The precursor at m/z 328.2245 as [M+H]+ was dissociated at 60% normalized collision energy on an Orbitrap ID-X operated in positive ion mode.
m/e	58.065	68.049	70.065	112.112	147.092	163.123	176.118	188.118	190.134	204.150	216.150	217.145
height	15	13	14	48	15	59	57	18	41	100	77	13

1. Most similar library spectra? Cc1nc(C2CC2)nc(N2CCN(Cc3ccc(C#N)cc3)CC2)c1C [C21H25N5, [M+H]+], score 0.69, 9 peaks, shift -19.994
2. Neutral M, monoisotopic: 327.2171
3. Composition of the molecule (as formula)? C17H25N7
4. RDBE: 9
5. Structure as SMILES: Cc1nc(C2CC2)nc(N2CCN(CCn3ccnn3)CC2)c1C
6. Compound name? 2-cyclopropyl-4,5-dimethyl-6-{4-[2-(1H-1,2,3-triazol-1-yl)ethyl]piperazin-1-yl}pyrimidine
